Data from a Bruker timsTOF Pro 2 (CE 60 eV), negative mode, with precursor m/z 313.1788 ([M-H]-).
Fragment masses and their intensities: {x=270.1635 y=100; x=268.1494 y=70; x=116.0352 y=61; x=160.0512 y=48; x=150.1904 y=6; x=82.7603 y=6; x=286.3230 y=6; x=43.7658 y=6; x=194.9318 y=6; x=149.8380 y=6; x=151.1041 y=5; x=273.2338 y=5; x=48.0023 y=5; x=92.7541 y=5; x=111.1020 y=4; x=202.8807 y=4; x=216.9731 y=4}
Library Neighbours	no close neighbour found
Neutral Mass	314.1855
Formula	C16H22N6O
Smiles	CC1CC(C)CC(NC(=O)c2cccc(-n3nnnc3N)c2)C1
